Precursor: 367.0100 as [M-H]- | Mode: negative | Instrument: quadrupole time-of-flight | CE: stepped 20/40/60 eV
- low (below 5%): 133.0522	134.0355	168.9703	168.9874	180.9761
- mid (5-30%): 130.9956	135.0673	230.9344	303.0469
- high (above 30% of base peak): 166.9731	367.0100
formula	C14H13ClN4O2S2
smiles	O=S(=O)(NC1CCCn2ncnc21)c1csc2ccc(Cl)cc12
